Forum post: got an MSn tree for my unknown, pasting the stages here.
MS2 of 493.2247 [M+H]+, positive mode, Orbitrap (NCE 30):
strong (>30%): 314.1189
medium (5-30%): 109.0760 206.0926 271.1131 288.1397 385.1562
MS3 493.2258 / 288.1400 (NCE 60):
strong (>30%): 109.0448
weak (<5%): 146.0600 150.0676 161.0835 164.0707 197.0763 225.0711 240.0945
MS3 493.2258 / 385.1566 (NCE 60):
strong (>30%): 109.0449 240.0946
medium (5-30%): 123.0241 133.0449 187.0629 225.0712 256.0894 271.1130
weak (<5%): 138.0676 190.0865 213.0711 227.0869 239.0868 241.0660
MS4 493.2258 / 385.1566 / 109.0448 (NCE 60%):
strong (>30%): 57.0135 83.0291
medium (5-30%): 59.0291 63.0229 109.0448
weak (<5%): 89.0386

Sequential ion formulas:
C27H30FN4O4+, minus C10H11N3O2 gives C17H19FNO2+
C27H30FN4O4+, minus C6H8N2 gives C21H22FN2O4+, minus C14H16N2O4 gives C7H6F+
Q: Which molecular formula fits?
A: C27H29FN4O4
Q: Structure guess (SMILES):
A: C(=O)(NC(C)C(=O)NCc1ccccn1)N1CCc2cc(OC)c(OC)cc2C1c1ccc(F)cc1
